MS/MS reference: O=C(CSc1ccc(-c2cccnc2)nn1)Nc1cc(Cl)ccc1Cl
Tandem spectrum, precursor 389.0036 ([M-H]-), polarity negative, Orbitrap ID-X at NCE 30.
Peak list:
TALL, 30-100%: [159.9717 [C6H4Cl2N-], 171.0666, 176.9330, 188.0278, 202.0434, 216.9276 [C8H3Cl2OS-], 228.0226, 315.0198]
MEDIUM, 5-30%: [168.0559, 174.0383, 184.9994]
